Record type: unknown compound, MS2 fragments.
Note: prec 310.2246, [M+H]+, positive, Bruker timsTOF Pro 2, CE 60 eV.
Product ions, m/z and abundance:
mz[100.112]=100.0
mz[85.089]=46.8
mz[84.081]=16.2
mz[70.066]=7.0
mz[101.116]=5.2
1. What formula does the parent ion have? C15H28N5O2+
2. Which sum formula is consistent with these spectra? C15H27N5O2
3. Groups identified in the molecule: amide, tertiary amine, piperazine
4. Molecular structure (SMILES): c1(C2CN(C(=O)C(C(C)C)N(C)C)CCN2C)nc(C)no1
